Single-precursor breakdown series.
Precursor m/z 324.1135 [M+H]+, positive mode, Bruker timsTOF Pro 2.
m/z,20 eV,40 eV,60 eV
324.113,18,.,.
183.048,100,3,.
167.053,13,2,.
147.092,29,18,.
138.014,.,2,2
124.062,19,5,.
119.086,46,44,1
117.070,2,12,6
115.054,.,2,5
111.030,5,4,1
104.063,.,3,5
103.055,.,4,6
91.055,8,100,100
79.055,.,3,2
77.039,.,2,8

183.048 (C9H11O2S+) is most intense at low collision energy but is overtaken by 91.055 (C7H7+) at high collision energy.
Fragments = 183.048 C9H11O2S+; 167.053 C9H11OS+; 124.062 C4H6N5+; 119.086 C9H11+; 117.070 C9H9+; 91.055 C7H7+
Formula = C13H17N5O3S
Smiles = N(C)C(=O)c1nn[nH]c1NS(=O)(=O)c1ccc(CCC)cc1
Name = N-methyl-5-(4-propylbenzenesulfonamido)-1H-1,2,3-triazole-4-carboxamide
